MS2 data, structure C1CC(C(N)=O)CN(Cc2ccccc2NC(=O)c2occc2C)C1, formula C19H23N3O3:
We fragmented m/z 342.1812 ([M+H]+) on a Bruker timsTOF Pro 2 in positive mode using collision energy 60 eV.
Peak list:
**Dominant** 132.045 [C8H6NO+]
**Intermediate** 77.040 [C6H5+]	104.050 [C7H6N+]	109.029 [C6H5O2+]	167.074 [C12H9N+]
**Minor** 84.082 [C5H10N+]	130.066 [C9H8N+]	158.061 [C10H8NO+]
